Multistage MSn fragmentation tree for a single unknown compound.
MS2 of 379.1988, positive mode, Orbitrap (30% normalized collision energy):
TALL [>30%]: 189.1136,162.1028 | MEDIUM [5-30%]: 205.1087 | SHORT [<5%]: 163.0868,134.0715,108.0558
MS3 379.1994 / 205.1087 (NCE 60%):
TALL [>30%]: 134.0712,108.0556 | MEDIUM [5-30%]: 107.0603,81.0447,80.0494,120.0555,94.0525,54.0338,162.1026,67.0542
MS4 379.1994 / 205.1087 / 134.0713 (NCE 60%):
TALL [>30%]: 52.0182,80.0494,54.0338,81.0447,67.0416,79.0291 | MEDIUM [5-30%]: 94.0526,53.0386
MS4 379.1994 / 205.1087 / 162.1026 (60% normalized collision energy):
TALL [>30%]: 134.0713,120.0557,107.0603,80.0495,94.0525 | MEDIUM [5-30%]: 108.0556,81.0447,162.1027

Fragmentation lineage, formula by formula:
C19H23N8O+, minus C9H10N4 gives C10H13N4O+, minus C3H5NO gives C7H8N3+
C19H23N8O+, minus C9H10N4 gives C10H13N4O+, minus CHNO gives C9H12N3+
Ion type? [M+H]+. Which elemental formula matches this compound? C19H22N8O. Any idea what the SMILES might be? Cc1ccc(-c2nnn(CC(=O)NC3CCCN(c4cccnn4)C3)n2)cc1.
